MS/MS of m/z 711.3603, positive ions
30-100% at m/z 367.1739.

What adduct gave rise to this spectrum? [2M+Na]+. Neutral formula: C18H24N4O3. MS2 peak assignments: 367.1739 C18H24N4NaO3+. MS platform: Bruker timsTOF Pro 2. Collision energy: stepped 20/40/60 eV. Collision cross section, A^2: 259.4.
